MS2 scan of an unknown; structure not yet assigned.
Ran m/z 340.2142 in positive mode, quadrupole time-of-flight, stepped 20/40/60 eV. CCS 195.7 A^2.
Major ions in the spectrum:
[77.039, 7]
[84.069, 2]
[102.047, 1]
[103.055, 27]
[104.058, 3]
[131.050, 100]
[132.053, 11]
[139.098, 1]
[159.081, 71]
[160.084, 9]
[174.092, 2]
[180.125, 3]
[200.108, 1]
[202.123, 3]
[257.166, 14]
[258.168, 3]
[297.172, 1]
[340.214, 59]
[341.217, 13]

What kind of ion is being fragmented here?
[M+H]+
What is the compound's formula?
C19H25N5O
Predicted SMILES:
Cc1nc(CN2CCN(C(=O)c3ccc(C4CCC4)cc3)CC2)n[nH]1
